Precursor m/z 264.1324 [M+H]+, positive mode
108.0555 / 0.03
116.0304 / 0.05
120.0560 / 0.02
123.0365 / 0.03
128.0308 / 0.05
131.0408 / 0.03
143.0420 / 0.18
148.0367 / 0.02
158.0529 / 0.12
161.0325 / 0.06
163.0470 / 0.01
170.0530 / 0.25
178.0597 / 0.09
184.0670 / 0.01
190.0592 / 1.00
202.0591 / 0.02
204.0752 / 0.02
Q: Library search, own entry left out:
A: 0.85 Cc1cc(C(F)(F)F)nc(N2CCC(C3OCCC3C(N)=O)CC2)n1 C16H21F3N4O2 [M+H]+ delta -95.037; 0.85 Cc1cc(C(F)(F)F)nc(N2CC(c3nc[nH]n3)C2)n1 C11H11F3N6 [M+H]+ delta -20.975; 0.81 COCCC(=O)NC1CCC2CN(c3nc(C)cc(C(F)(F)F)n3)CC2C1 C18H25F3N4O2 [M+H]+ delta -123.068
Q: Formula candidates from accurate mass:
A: C8H17F4N3O2 (-2.2 ppm), C11H16F3N3O (+2.2 ppm), C14H15F2N3 (+6.5 ppm), C13H17N3O3 (-7.1 ppm); 11 CHNOPSFCl formulas within 10 ppm
Q: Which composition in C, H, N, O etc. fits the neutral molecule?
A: C11H16F3N3O
Q: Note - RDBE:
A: 4
Q: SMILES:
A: Cc1cc(C(F)(F)F)nc(NCC(O)CCC)n1
Q: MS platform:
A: Bruker timsTOF Pro 2
Q: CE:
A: 40 eV
Q: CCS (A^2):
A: 156.5
